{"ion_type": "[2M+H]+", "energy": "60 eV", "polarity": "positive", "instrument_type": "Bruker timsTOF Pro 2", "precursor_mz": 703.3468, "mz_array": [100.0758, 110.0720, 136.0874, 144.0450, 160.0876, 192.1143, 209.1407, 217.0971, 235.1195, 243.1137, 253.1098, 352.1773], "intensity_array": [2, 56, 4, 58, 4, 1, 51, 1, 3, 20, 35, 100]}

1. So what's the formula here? C19H21N5O2
2. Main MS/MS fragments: 352.1773 C19H22N5O2+, 243.1137 C14H15N2O2+, 209.1407 C10H17N4O+, 144.0450 C9H6NO+, 110.0720 C5H8N3+
3. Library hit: 2-[(2S,4R)-4-methoxy-2-{5H,6H,7H-pyrrolo[2,1-c][1,2,4]triazol-3-yl}pyrrolidine-1-carbonyl]-1H-indole
4. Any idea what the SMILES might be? COC1CC(c2nnc3n2CCC3)N(C(=O)c2cc3ccccc3[nH]2)C1
